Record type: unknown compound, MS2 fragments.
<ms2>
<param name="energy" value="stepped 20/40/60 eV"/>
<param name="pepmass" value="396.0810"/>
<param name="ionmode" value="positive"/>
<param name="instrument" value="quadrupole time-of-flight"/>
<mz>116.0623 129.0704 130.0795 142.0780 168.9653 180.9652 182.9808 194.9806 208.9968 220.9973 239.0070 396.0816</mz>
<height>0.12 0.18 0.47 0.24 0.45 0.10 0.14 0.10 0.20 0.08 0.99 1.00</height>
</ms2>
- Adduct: [M+H]+
- Molecular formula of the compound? C18H22BrNO4
- Which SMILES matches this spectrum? CC1(C(=O)O)CCN(C(=O)C2(c3cccc(Br)c3)CCOCC2)C1
